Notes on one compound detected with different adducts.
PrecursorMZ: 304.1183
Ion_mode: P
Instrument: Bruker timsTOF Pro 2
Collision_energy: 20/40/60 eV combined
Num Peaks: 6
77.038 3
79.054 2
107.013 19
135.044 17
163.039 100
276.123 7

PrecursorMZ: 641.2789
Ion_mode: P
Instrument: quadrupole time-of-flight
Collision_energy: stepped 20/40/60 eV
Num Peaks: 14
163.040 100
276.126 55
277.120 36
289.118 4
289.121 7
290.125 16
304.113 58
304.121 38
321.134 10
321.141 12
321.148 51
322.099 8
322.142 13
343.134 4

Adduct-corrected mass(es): 320.1376 from 304.1183 as [M+H-NH3]+; 320.1358 from 641.2789 as [2M+H]+.
Identify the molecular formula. C16H20N2O5. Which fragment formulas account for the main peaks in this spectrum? from the [2M+H]+ precursor, 289.118 C15H17N2O4+; 277.120 C14H17N2O4+; 276.126 C15H18NO4+; 163.040 C9H7O3+. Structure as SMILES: COCC1(C(N)=O)CCCN1C(=O)c1ccc2c(c1)OCCO2. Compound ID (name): 1-(2,3-dihydro-1,4-benzodioxine-6-carbonyl)-2-(methoxymethyl)pyrrolidine-2-carboxamide.
